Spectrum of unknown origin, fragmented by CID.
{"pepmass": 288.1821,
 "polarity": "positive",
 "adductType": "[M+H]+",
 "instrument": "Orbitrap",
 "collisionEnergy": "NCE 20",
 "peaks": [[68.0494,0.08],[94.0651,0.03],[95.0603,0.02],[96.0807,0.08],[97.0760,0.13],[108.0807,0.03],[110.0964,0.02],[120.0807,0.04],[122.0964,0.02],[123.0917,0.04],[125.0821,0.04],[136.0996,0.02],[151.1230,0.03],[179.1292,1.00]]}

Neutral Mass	287.1746
Precursor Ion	C15H22N5O+
Fragments	179.1292 C9H15N4+; 125.0821 C5H9N4+; 120.0807 C8H10N+; 96.0807 C6H10N+; 68.0494 C4H6N+
Formula	C15H21N5O
Rdbe	8
Groups	tertiary amine, pyridine, piperidine
Smiles	c1(CN2CCC(Oc3ncccc3C)CC2)cn(C)nn1
